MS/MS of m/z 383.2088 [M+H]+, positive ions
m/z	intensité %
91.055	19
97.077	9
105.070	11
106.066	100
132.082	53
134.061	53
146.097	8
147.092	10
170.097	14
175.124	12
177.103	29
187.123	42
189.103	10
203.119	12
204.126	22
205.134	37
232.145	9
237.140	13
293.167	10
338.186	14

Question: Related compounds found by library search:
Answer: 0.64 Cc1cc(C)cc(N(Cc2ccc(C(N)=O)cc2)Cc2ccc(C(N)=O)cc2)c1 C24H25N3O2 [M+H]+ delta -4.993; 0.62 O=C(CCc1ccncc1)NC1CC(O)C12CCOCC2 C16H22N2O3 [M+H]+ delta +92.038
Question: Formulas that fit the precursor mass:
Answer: C18H27FN4O4 (-0.3 ppm), C18H35FO3S2 (+0.9 ppm), C19H31N2O4P (-1.6 ppm), C21H26N4O3 (+2.7 ppm), C13H30N6O5S (+4.4 ppm); 59 CHNOPSFCl formulas within 10 ppm
Question: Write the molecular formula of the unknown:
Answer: C21H26N4O3
Question: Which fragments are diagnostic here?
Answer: 91.055 = benzyl/tropylium
Question: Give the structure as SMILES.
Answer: NC(=O)C(c1ccccc1)N1CCN(C(C(N)=O)c2ccccc2)CC(O)C1
Question: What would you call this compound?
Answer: 2-{4-[carbamoyl(phenyl)methyl]-6-hydroxy-1,4-diazepan-1-yl}-2-phenylacetamide
Question: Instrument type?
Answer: Bruker timsTOF Pro 2
Question: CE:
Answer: 40 eV
Question: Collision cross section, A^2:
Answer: 187.4
